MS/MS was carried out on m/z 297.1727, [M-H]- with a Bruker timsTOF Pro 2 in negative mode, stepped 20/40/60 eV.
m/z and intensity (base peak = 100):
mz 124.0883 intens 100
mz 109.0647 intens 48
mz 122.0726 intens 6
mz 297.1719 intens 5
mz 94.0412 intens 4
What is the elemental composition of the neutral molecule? C17H22N4O. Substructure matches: urea; benzene ring; pyrazole. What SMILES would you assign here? CCc1cc(NC(=O)NC2(C)Cc3ccccc3C2)n(C)n1.
